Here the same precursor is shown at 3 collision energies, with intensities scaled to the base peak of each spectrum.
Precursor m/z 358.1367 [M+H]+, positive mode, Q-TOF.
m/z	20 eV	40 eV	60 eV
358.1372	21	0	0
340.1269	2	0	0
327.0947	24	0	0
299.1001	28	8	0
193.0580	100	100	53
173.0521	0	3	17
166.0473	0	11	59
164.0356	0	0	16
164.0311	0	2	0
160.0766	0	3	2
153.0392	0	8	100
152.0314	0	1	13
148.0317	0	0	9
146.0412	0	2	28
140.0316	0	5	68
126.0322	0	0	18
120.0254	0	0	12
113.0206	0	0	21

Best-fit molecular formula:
C19H17F2N3O2
Annotated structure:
CNC(=O)Cc1cccc(OCc2ccn(-c3ccc(F)cc3F)n2)c1
Best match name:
2-(3-{[1-(2,4-difluorophenyl)-1H-pyrazol-3-yl]methoxy}phenyl)-N-methylacetamide
